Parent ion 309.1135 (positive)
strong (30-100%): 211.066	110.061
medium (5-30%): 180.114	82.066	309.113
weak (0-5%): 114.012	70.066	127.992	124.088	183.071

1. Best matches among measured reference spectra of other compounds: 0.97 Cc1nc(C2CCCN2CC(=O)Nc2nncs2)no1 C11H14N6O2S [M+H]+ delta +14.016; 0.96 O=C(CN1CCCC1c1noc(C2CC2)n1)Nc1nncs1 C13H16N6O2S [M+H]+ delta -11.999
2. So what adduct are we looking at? [M+H]+
3. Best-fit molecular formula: C12H16N6O2S
4. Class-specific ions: 70.066 = pyrrolinium (proline/pyrrolidine immonium)
5. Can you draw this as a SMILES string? CCc1nc(C2CCCN2CC(=O)Nc2nncs2)no1
6. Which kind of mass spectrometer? Bruker timsTOF Pro 2
7. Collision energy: 20/40/60 eV combined
8. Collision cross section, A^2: 171.8
